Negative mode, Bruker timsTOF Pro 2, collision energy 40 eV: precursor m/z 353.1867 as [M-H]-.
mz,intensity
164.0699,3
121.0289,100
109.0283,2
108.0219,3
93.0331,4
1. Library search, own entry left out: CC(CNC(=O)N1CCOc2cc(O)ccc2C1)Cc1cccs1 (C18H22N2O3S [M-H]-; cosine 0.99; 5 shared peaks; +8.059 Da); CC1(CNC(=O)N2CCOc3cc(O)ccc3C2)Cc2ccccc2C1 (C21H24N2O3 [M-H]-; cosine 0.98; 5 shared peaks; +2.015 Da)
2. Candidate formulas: C21H26N2O3 (-1.0 ppm), C17H22N8O (+6.5 ppm), C15H28F2N2O5 (-7.5 ppm); 44 CHNOPSFCl formulas within 10 ppm
3. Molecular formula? C21H26N2O3
4. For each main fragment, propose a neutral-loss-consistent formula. 121.0289 C7H5O2-; 93.0331 C6H5O-
5. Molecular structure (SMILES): CC(C)(CNC(=O)N1CCOc2cc(O)ccc2C1)Cc1ccccc1
